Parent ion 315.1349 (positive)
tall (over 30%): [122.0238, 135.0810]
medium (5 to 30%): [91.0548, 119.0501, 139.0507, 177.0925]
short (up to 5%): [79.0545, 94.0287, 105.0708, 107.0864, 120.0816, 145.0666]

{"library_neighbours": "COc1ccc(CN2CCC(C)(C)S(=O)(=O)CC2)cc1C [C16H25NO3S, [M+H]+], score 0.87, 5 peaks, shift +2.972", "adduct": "[M+H]+", "formula": "C17H18N2O4", "fragments": "139.0507 C6H7N2O2+, 135.0810 C9H11O+, 122.0238 C6H4NO2+", "diagnostic_ions": "91.0548 = benzyl/tropylium", "groups": "ester, amide, methoxy, benzene ring, pyridine", "smiles": "COC(=O)CC(NC(=O)c1cccnc1O)c1ccc(C)cc1", "instrument": "Bruker timsTOF Pro 2", "collision_energy": "20/40/60 eV combined", "ccs": "174.2"}
